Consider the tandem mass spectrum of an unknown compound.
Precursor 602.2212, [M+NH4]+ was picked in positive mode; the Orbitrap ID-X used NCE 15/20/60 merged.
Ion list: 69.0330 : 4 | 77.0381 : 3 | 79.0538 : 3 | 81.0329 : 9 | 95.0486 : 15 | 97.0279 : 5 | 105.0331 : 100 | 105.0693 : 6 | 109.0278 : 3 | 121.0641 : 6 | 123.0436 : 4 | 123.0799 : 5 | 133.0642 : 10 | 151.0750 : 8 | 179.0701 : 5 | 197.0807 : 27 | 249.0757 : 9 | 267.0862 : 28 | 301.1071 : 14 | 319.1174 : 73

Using [M+NH4]+, the arithmetic 602.2212 - 18.0338 gives 584.1874 Da for M.
There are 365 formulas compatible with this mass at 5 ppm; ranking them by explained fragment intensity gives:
C30H35Cl2N4O2P -0.2 ppm, 100%
C26H40Cl2FO7P +0.2 ppm, 100%
C27H32N6O5S2 -0.3 ppm, 100%
C32H26F2N4O5 +0.4 ppm, 100%
C30H32O12 -3.4 ppm, 100%
Candidate C30H32O12 preferred (-3.4 ppm, RDBE 15); candidates such as C27H32N6O5S2 achieve the same coverage only with more heteroatom kinds.
Key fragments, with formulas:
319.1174 C17H19O6+, loss of C13H17NO6
301.1071 C17H17O5+, loss of C13H19NO7
267.0862 C13H15O6+, loss of C17H21NO6
249.0757 C13H13O5+, loss of C17H23NO7
197.0807 C10H13O4+, loss of C20H23NO8
133.0642 C9H9O+, loss of C21H27NO11
105.0331 C7H5O+, loss of C23H31NO11; benzoyl
95.0486 C6H7O+, loss of C24H29NO11
81.0329 C5H5O+, loss of C25H31NO11
Structural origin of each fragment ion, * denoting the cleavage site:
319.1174 *OC12CC3C(O)CC1(C)OC(=O)C32COC(=O)c1ccccc1
301.1071 *C12CC3C(O)CC1(C)OC(=O)C32COC(=O)c1ccccc1
267.0862 *C1OC(COC(=O)c2ccccc2)C(O)C(O)C1O
From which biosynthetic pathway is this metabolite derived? Terpenoids > Monoterpenoids > Pinane monoterpenoids
Matched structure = Benzoylalbiflorin, C30H32O12, CC12CC(O)C3CC1(OC1OC(COC(=O)c4ccccc4)C(O)C(O)C1O)C3(COC(=O)c1ccccc1)C(=O)O2
